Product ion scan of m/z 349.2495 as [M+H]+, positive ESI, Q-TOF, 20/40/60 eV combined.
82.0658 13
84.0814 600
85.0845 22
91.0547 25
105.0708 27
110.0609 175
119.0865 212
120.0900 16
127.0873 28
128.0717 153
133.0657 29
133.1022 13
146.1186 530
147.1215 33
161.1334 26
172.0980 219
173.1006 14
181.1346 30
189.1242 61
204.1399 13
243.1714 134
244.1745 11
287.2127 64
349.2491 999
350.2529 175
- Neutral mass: 348.2413
- Which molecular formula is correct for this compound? C20H32N2O3
- Annotated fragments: 172.0980 C8H14NO3+, 146.1186 C7H16NO2+, 84.0814 C5H10N+
- Which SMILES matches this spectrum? N1(C(=O)NCC(C)(C)c2ccc(C)cc2C)CCC(OCCO)CC1
